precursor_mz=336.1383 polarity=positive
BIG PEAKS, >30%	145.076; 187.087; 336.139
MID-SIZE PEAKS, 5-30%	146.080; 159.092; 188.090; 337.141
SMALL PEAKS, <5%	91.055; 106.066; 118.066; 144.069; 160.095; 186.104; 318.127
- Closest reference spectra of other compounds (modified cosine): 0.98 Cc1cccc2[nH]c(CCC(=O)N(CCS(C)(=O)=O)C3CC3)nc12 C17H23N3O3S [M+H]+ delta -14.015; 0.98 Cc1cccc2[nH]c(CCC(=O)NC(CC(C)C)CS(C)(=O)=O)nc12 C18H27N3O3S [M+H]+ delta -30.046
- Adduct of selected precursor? [M+H]+
- Best-fit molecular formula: C16H21N3O3S
- Top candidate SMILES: Cc1cccc2[nH]c(CCC(=O)NCC3CCCS3(=O)=O)nc12
- Which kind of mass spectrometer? Bruker timsTOF Pro 2
- Collision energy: 20/40/60 eV combined
- Collision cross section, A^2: 176.3
